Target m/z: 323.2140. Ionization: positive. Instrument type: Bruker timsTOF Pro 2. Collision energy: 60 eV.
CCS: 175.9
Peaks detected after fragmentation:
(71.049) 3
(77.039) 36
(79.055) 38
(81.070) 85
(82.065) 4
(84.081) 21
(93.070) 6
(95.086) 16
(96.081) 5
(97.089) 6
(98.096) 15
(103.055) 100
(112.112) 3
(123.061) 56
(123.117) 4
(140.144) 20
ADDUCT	[M+H]+
NEUTRAL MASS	322.2057
PRECURSOR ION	C18H28FN2O2+
FRAGMENTS	140.144 C9H18N+; 123.061 C8H8F+; 103.055 C8H7+; 98.096 C6H12N+; 95.086 C7H11+; 84.081 C5H10N+; 81.070 C6H9+; 79.055 C6H7+
FORMULA	C18H27FN2O2
RDBE	6
GROUPS	alcohol, urea, benzene ring, pyrrolidine, aryl fluoride
SMILES	CC(C)CC1(CO)CCCN1C(=O)NCCc1ccc(F)cc1
